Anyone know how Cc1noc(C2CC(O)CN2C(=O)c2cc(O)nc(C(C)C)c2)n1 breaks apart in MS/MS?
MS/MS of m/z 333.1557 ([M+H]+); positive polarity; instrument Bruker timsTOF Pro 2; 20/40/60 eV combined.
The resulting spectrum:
intense, above 30% of base peak: [164.071, 231.113, 333.157]
moderate, 5-30%: [91.055, 93.070, 108.081, 136.076, 249.124]
faint, below 5%: [77.039, 93.058, 187.087, 216.090]
Ion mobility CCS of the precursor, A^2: 178.6
